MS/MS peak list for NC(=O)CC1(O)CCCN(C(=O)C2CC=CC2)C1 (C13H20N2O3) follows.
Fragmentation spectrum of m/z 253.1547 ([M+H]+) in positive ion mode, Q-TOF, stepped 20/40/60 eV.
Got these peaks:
**STRONG [>30%]** 96.081 141.103
**MEDIUM [5-30%]** 67.055 82.066 124.076 142.087 159.113 218.118 235.146 253.155
**WEAK [<5%]** 80.050 112.076
